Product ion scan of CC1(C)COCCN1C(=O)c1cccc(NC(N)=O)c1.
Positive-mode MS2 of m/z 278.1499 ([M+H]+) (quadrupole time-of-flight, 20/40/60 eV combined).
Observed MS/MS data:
m_z:146.024, int:1.00 | m_z:206.093, int:0.79 | m_z:163.051, int:0.62 | m_z:189.066, int:0.50 | m_z:90.034, int:0.40 | m_z:118.029, int:0.30 | m_z:92.050, int:0.17 | m_z:278.150, int:0.16 | m_z:190.063, int:0.11 | m_z:207.077, int:0.10 | m_z:135.056, int:0.09 | m_z:120.044, int:0.04
